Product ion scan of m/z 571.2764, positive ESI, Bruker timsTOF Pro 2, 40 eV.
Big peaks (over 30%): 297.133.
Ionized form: [2M+Na]+. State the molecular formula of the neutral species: C14H18N4O2.
